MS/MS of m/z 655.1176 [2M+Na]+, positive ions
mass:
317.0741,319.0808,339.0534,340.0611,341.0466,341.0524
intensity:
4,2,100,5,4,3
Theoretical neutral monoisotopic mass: 316.0648
MolecularFormula: C13H17ClN2O3S
Which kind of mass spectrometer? Bruker timsTOF Pro 2
Collision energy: 20 eV
Collision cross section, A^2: 228.2
